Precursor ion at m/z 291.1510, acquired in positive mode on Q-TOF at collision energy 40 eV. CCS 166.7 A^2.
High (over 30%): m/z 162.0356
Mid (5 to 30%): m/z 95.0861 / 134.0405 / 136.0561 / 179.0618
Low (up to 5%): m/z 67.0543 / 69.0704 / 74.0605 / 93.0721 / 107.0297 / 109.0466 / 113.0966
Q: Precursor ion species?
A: [M+H]+
Q: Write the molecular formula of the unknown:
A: C16H19FN2O2
Q: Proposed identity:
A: N-(2,2-dimethyloxan-4-yl)-6-fluoro-1H-indole-3-carboxamide
Q: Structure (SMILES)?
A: CC1(C)CC(NC(=O)c2c[nH]c3cc(F)ccc23)CCO1
